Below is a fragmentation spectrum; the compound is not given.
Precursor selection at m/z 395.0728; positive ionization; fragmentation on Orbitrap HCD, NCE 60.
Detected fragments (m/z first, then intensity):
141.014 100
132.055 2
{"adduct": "[M+H]+", "formula": "C15H12F2N6O3S", "smiles": "Nc1nc(Nc2ccc(S(N)(=O)=O)cc2)nn1C(=O)c1c(F)cccc1F"}
